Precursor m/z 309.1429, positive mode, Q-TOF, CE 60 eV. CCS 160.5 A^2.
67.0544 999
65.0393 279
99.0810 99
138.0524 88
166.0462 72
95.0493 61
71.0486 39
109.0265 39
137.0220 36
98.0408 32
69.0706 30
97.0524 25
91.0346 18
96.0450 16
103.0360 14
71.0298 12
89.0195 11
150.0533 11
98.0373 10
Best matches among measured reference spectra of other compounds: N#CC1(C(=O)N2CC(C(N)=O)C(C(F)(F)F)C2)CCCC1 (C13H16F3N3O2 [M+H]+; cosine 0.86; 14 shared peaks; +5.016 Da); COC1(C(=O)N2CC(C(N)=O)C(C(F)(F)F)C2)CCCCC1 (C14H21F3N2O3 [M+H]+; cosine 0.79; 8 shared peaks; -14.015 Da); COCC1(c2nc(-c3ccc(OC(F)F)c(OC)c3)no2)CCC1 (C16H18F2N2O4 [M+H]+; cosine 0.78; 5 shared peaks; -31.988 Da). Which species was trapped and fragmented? [M+H]+. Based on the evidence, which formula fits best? C13H19F3N2O3. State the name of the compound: (3S,4S)-1-[1-(methoxymethyl)cyclobutanecarbonyl]-4-(trifluoromethyl)pyrrolidine-3-carboxamide. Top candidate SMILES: COCC1(C(=O)N2CC(C(N)=O)C(C(F)(F)F)C2)CCC1.
